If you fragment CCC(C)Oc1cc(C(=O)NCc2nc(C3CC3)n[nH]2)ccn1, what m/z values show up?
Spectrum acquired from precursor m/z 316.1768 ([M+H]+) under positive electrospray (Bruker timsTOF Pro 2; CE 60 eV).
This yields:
     mass Rel. Int.
   66.035     0.306
   67.019     0.159
   68.051     0.359
   78.035     0.041
   94.029     1.000
  103.030     0.057
  111.055     0.029
  121.040     0.279
  122.024     0.358
  122.072     0.266
  139.051     0.143
  151.052     0.022
